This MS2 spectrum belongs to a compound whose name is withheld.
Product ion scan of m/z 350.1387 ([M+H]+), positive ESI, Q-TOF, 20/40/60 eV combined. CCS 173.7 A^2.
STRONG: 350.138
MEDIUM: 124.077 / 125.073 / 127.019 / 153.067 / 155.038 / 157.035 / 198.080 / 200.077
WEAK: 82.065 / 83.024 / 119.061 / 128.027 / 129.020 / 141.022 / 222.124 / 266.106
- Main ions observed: 266.106 C13H17ClN3O+, 198.080 C9H13ClN3+, 155.038 C7H8ClN2+, 153.067 C7H9N2O2+, 124.077 C7H10NO+, 83.024 C3H3N2O+, 82.065 C5H8N+
- Propose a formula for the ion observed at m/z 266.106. C13H17ClN3O+
- What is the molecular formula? C16H20ClN5O2
- Degree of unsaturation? 9
- Can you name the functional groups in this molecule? amide; aniline nitrogen; pyridine; piperazine; aryl chloride
- Which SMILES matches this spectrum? Cc1noc(CCCC(=O)N2CCN(c3ccncc3Cl)CC2)n1
